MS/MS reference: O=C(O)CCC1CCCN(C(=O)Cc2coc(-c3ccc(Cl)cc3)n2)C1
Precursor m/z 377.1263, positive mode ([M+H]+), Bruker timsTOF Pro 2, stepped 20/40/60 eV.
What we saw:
intense, >30%: 140.1081 [C8H14NO+]; 377.1275 [C19H22ClN2O4+]. moderate, 5-30%: 96.0820 [C6H10N+]; 137.0160; 138.9973; 158.1184 [C8H16NO2+]; 164.0273 [C9H7ClN+]; 192.0218 [C10H7ClNO+]; 220.0173 [C11H7ClNO2+]. faint, <5%: 95.0865 [C7H11+]; 102.0473; 111.0006 [C6H4Cl+]; 138.0920 [C8H12NO+]; 240.1236; 359.1164 [C19H20ClN2O3+].
Collision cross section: 191.0
